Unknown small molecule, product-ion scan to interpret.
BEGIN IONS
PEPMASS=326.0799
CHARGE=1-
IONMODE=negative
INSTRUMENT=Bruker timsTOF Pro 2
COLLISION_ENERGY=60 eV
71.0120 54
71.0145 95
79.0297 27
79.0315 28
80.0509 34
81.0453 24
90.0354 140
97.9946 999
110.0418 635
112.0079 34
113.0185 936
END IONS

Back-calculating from [M-H]-, 326.0799 + 1.0073 yields a neutral mass of 327.0872 Da.
Accurate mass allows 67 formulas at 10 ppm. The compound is C11H16F3N3O3S (+2.2 ppm, 4 rings plus double bonds).
How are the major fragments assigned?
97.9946 C3H2N2S-, loss of C8H13F3NO3
80.0509 C5H6N-, loss of C6H9F3N2O3S
71.0145 C3H3O2-, loss of C8H12F3N3OS
71.0120 CH2F3-, loss of C10H13N3O3S
For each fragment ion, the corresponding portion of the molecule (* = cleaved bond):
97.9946 *Nc1nc(*)cs1
71.0120 *C(F)(F)F
Final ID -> C(O)(CO)CN(CCC(F)(F)F)C(=O)Nc1nc(C)cs1 | C11H16F3N3O3S
